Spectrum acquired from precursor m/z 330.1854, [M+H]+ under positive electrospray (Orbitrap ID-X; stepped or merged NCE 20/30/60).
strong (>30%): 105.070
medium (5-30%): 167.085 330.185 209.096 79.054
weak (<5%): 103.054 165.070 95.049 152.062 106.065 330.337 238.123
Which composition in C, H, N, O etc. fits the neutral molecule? C23H23NO. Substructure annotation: amide, benzene ring. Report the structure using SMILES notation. Cc1ccc(CNC(=O)CC(c2ccccc2)c2ccccc2)cc1. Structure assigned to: N-[(4-methylphenyl)methyl]-3,3-diphenylpropanamide.
